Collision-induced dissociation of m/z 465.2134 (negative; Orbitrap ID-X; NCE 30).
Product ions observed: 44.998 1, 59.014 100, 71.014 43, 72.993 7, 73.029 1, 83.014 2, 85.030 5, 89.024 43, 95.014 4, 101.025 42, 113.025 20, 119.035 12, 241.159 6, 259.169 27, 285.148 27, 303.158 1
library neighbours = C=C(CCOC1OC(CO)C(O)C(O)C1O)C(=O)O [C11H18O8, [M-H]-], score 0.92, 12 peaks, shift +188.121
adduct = [M-H]-
candidate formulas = C26H37ClFO2P (+0.7 ppm), C24H34O9 (+0.8 ppm), C31H28F2N2 (-3.0 ppm); 101 CHNOPSFCl formulas within 5 ppm
formula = C24H34O9
fragments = 89.024 C3H5O3-; 71.014 C3H3O2-; 59.014 C2H3O2-
smiles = c1(CC=C(C)C)cc(OC2OC(CO)C(O)C(O)C2O)cc(CC=C(C)C)c1C(O)C(=O)O
